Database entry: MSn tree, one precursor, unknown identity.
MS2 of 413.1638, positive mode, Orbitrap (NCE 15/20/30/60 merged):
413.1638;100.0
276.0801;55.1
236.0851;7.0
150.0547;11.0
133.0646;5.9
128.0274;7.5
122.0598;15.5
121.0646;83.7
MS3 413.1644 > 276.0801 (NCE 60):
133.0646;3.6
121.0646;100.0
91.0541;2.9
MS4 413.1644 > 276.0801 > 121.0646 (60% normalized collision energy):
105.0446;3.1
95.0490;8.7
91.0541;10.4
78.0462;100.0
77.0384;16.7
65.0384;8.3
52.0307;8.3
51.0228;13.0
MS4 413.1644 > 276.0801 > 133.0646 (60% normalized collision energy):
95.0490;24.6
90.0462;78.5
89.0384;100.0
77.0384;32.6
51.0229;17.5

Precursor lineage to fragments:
C21H25N4O3S+ -(C8H11NO)-> C13H14N3O2S+ -(C5H5N3OS)-> C8H9O+
What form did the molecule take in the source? [M+H]+
What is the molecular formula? C21H24N4O3S
Putative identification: N-(4-ethoxyphenyl)-2-{[5-(4-methoxybenzyl)-4-methyl-4H-1,2,4-triazol-3-yl]sulfanyl}acetamide
2D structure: CCOc1ccc(NC(=O)CSc2nnc(Cc3ccc(OC)cc3)n2C)cc1
